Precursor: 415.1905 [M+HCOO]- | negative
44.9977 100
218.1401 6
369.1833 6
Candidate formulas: C19H23FN6O (+1.5 ppm), C16H24F2N6O2 (-1.6 ppm), C11H27FN8O3S (+3.3 ppm), C18H28ClFN4O (-3.4 ppm), C22H22N6 (+4.6 ppm); 30 CHNOPSFCl formulas within 5 ppm. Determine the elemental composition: C19H23FN6O. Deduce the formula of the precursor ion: C20H24FN6O3-. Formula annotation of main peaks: 369.1833 C19H22FN6O-; 218.1401 C11H16N5-. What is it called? N-[(3-FLUOROPHENYL)METHYL]-4-{3-METHYL-2H,3H-IMIDAZO[1,2-C]PYRIMIDIN-7-YL}PIPERAZINE-1-CARBOXAMIDE. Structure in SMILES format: CC1CN=C2C=C(N3CCN(C(=O)NCc4cccc(F)c4)CC3)N=CN21. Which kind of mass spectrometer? Orbitrap ID-X. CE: stepped or merged NCE 15/20/60.
